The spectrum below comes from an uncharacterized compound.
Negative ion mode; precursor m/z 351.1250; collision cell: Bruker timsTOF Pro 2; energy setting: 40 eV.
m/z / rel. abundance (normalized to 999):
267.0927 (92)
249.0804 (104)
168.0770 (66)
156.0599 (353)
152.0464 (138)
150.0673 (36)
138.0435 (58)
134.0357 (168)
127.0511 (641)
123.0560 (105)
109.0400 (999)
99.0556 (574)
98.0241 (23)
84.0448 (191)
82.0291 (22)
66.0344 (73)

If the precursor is [M-H]-, then M = 351.1250 + 1.0073 = 352.1323 Da.
Accurate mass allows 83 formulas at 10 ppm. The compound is C14H20N6O3S (+1.5 ppm, 8 rings plus double bonds).
Product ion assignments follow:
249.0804 C11H13N4OS-, loss of C3H6N2O2
156.0599 C6H10N3S-, loss of C8H9N3O3
152.0464 C6H6N3O2-, loss of C8H13N3OS
134.0357 C6H4N3O-, loss of C8H15N3O2S
127.0511 C5H7N2O2-, loss of C9H12N4OS
123.0560 C6H7N2O-, loss of C8H12N4O2S
109.0400 C5H5N2O-, loss of C9H14N4O2S
99.0556 C4H7N2O-, loss of C10H12N4O2S
84.0448 C4H6NO-, loss of C10H13N5O2S
Substructures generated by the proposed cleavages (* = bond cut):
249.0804 *C1CC(*)N(C(=O)Nc2nnc(C(C)(C)C)s2)C1
156.0599 *Nc1nnc(C(C)(C)C)s1
152.0464 *c1noc(C2CC(O)CN2*)n1
127.0511 *NC(=O)N1CC(O)CC1*
The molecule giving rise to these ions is n1c(C)noc1C1CC(O)CN1C(=O)Nc1nnc(C(C)(C)C)s1 (C14H20N6O3S).
